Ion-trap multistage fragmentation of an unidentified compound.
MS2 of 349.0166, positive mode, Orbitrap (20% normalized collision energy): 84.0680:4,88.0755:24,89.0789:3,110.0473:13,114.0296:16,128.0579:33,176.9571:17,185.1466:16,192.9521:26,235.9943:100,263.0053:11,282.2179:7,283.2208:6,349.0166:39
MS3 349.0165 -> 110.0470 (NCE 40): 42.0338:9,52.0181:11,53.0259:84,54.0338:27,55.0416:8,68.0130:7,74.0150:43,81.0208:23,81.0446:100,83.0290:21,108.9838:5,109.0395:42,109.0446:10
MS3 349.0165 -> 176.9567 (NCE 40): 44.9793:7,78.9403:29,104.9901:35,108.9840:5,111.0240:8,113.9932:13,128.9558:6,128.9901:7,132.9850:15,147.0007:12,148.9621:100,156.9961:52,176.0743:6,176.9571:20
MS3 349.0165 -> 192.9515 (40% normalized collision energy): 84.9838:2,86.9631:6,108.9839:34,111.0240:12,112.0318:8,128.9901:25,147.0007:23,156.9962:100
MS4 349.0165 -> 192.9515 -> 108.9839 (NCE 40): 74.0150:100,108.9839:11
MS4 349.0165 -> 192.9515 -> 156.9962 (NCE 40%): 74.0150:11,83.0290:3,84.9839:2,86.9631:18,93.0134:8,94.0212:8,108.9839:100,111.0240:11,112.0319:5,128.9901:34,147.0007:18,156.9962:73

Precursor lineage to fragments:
C11H11ClFN4O4S+ -(C5H8N4O3)-> C6H3ClFOS+
Adduct	[M+H]+
Formula	C11H10ClFN4O4S
Smiles	O=C(O)c1cn(CCNS(=O)(=O)c2ccc(F)c(Cl)c2)nn1
